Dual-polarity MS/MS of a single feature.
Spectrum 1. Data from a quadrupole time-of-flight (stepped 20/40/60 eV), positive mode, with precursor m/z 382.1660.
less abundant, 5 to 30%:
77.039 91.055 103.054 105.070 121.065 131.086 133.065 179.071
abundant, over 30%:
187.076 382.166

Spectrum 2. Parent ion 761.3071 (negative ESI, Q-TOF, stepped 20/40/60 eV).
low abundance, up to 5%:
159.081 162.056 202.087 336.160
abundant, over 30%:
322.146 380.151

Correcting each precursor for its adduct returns 381.1587 from 382.1660 as [M+H]+, 381.1572 from 761.3071 as [2M-H]-.
Neutral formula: C22H23NO5
Note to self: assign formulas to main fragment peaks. from the [2M-H]- precursor, 380.151 C22H22NO5-, 322.146 C20H20NO3-, 162.056 C9H8NO2-, 159.081 C11H11O-
Putative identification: 2-(4-{2-[(3,4,7-trimethyl-1-benzofuran-2-yl)formamido]ethyl}phenoxy)acetic acid
What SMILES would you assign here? O=C(NCCc1ccc(OCC(=O)O)cc1)c1oc2c(C)ccc(C)c2c1C
